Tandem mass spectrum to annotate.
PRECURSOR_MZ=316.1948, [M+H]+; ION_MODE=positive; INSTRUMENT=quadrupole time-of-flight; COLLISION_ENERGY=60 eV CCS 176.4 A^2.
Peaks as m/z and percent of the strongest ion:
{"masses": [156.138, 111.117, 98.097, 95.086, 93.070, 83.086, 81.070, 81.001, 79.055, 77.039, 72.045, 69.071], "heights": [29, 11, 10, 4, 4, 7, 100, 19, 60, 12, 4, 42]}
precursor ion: C16H30NO3S+
formula: C16H29NO3S
groups: amide
smiles: CCC1CCCCC1C(=O)NC1CCCC(S(C)(=O)=O)C1
